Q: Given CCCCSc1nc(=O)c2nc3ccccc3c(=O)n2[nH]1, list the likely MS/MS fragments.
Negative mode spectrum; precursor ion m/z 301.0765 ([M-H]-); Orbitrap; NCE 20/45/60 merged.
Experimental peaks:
#peak_mz, Relative, Annotation
41.9980, 14, CNO-
71.9782, 5, 
102.0343, 5, 
116.0374, 6, 
144.0322, 4, 
145.0400, 13, 
170.0352, 42, 
202.0072, 2, 
213.0410, 50, C10H5N4O2-
244.0050, 4, C10H4N4O2S-
245.0131, 6, C10H5N4O2S-
301.0760, 100, C14H13N4O2S-
